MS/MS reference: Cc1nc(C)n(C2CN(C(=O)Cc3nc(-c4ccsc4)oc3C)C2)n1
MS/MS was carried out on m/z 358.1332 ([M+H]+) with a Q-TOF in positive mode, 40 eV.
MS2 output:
82.0298 3
98.0719 32
110.0065 22
110.9913 22
124.0875 3
153.1140 16
154.0981 11
178.0327 100
179.0936 6
206.0274 96
Collision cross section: 192.3
